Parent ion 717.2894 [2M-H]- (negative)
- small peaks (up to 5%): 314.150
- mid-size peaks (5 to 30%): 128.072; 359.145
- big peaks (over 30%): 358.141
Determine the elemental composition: C18H21N3O5. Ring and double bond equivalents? 10. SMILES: COc1ccc(-c2noc(CCC(=O)N3CCC(C)(C(=O)O)C3)n2)cc1. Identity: 1-{3-[3-(4-methoxyphenyl)-1,2,4-oxadiazol-5-yl]propanoyl}-3-methylpyrrolidine-3-carboxylic acid. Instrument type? Bruker timsTOF Pro 2. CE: 20/40/60 eV combined. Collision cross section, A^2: 251.0.
